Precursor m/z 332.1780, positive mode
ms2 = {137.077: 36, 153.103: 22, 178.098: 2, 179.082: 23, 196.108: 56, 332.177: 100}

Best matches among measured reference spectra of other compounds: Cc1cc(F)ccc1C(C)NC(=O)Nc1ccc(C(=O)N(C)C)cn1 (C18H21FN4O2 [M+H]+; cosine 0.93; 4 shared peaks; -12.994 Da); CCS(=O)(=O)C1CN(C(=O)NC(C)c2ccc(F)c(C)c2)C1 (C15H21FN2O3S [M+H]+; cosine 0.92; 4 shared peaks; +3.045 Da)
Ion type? [M+H]+
Formula: C18H22FN3O2
Identify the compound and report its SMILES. Cc1cc(F)ccc1C(C)NC(=O)C1CCOC1c1nccn1C
Which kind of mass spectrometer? Bruker timsTOF Pro 2
Which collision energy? 20 eV
CCS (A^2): 180.3
